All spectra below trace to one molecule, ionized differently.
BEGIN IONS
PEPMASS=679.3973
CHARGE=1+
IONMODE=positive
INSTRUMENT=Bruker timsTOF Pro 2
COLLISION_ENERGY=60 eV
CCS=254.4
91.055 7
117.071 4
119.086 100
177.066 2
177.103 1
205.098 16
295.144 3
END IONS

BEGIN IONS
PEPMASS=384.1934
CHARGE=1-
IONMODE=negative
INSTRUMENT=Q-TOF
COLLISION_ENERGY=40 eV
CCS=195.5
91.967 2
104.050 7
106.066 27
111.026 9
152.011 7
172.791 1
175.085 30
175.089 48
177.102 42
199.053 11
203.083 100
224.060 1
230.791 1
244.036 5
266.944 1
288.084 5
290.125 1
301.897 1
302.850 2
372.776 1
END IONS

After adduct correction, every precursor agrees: 339.1950 from 679.3973 as [2M+H]+, 339.1952 from 384.1934 as [M+HCOO]-.
{"formula": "C20H25N3O2", "fragments": "from the [M+HCOO]- precursor, 203.083 C11H11N2O2-, 199.053 C11H7N2O2-, 177.102 C10H13N2O-, 175.089 C10H11N2O-, 106.066 C7H8N-", "name": "N-ethyl-3-[({[(4-ethylphenyl)methyl]carbamoyl}amino)methyl]benzamide", "smiles": "C(C)c1ccc(CNC(=O)NCc2cccc(C(=O)NCC)c2)cc1"}
